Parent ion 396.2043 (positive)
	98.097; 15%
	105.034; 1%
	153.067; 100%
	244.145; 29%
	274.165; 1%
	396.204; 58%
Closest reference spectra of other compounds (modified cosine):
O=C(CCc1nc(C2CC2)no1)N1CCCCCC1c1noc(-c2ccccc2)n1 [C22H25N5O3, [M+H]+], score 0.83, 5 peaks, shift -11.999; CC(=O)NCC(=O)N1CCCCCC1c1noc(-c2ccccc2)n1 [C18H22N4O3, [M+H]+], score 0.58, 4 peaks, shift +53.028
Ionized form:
[M+H]+
Monoisotopic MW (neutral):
395.1957
Formulas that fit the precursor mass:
C18H26FN5O4 (+0.4 ppm), C21H25N5O3 (+3.2 ppm), C16H23F2N9O (-5.9 ppm); 62 CHNOPSFCl formulas within 10 ppm
Formula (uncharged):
C21H25N5O3
Formula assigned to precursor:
C21H26N5O3+
Proposed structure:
Cc1noc(CCCC(=O)N2CCCCCC2c2noc(-c3ccccc3)n2)n1
Instrument:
Bruker timsTOF Pro 2
Which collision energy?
20 eV
Collision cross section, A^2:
199.4
